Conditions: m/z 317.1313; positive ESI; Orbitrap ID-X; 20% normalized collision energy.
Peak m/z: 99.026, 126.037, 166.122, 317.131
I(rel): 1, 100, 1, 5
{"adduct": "[M+H-H2O]+", "neutral_mass": "334.1351", "formula": "C17H22N2O3S", "fragments": "126.037 C6H8NS+", "smiles": "CCCCOc1ccc(NC(=O)NCC(O)c2cccs2)cc1"}
